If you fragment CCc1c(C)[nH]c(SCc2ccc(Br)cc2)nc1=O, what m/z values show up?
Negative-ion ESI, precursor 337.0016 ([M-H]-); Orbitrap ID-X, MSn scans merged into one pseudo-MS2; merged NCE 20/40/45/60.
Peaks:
moderate, 5 to 30% at m/z 41.9980 [CNO-], 303.0119.
intense, over 30% at m/z 57.9753, 78.9183 [Br-], 122.0481 [C6H6N2O-], 137.0713 [C7H9N2O-], 167.0275 [C7H7N2OS-], 336.9992 [C14H14BrN2OS-].
